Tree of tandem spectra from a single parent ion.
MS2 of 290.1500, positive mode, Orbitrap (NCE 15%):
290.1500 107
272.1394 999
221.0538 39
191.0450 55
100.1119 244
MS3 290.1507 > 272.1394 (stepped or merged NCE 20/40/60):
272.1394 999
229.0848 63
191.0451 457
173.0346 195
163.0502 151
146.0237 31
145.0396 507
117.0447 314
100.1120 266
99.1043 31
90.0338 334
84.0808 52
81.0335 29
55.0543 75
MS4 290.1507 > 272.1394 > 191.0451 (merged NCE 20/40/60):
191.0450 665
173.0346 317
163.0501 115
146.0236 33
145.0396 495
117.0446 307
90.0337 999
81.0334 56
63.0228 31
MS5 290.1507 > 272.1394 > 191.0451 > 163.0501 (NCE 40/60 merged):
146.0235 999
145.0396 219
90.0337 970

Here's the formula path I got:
C15H20N3O3+ -(H2O)-> C15H18N3O2+
{"adduct": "[M+H]+", "formula": "C15H19N3O3", "smiles": "CCN(CC(C)(C)O)C(=O)c1n[nH]c(=O)c2ccccc12"}
